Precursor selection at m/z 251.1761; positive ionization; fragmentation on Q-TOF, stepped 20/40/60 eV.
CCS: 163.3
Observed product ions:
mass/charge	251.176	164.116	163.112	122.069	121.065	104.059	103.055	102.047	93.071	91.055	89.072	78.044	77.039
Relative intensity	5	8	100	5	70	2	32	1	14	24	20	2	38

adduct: [M+H]+
fragments: 163.112 C11H15O+, 121.065 C8H9O+, 103.055 C8H7+, 91.055 C7H7+, 77.039 C6H5+
diagnostic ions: 91.055 = benzyl/tropylium; 77.039 = phenyl
formula: C14H22N2O2
groups: urea, benzene ring
smiles: CCNC(=O)NC(C)c1cccc(OC(C)C)c1
name: 3-ethyl-1-{1-[3-(propan-2-yloxy)phenyl]ethyl}urea
